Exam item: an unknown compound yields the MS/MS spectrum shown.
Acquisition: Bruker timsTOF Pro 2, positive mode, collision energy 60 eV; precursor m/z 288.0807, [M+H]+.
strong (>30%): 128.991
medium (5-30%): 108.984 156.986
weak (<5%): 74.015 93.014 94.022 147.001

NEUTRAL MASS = 287.0724
PRECURSOR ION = C13H16ClFNO3+
FRAGMENTS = 156.986 C7H3ClFO+, 128.991 C6H3ClF+, 108.984 C6H2Cl+
FORMULA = C13H15ClFNO3
RDBE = 6
GROUPS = carboxylic acid; amide; benzene ring; aryl fluoride; aryl chloride
SMILES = CC(C)N(CCC(=O)O)C(=O)c1ccc(F)c(Cl)c1
NAME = 3-[1-(3-chloro-4-fluorophenyl)-N-(propan-2-yl)formamido]propanoic acid
